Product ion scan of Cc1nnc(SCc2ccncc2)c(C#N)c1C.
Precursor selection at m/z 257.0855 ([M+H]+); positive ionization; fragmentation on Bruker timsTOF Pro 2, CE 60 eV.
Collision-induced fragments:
# Mid (5-30%)
79.042 [C5H5N+]; 80.049 [C5H6N+]; 104.050; 105.045 [C6H5N2+]; 117.045 [C7H5N2+]; 129.047; 154.065; 174.025; 188.039; 213.049 [C12H9N2S+]
# High (30-100%)
78.034 [C5H4N+]; 122.007 [C6H4NS+]; 128.050; 134.071 [C7H8N3+]; 155.061; 156.067; 181.069; 182.073; 187.033; 214.046
